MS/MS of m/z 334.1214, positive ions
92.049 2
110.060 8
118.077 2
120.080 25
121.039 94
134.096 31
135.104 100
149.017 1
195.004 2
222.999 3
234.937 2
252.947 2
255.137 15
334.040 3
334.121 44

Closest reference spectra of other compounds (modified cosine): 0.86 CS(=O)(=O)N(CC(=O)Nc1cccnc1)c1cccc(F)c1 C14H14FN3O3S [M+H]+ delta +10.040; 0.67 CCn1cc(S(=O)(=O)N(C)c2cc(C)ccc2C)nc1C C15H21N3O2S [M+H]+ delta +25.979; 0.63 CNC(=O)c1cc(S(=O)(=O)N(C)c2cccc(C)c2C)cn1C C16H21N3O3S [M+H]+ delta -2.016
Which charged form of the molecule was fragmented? [M+H]+
Formula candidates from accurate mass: C16H19N3O3S (-1.8 ppm), C10H18F3N3O6 (-1.9 ppm), C11H22F3N3OS2 (-4.5 ppm); 35 CHNOPSFCl formulas within 5 ppm
Molecular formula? C16H19N3O3S
Which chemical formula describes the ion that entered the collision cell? C16H20N3O3S+
Compound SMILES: Cc1ccc(C)c(N(CC(=O)Nc2cccnc2)S(C)(=O)=O)c1
Best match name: 2-[2,5-dimethyl(methylsulfonyl)anilino]-N-(3-pyridinyl)acetamide
Which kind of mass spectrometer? Orbitrap ID-X
CE: NCE 20/30/60 merged
